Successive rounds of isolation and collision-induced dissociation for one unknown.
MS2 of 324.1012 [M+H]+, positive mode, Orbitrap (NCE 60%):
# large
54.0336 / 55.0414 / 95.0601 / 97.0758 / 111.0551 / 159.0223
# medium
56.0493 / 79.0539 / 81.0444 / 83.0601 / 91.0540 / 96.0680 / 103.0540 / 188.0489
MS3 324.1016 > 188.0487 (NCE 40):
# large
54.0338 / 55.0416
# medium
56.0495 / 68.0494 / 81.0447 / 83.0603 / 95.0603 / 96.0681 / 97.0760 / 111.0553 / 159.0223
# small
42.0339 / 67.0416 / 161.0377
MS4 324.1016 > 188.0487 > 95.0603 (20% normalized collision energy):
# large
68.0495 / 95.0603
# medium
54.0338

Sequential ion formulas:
C14H18N3O4S+ -(C8H8O2)-> C6H10N3O2S+ -(CH3NO2S)-> C5H7N2+
formula: C14H17N3O4S
smiles: Cc1cnn(C)c1S(=O)(=O)NCC(C(=O)O)c1ccccc1
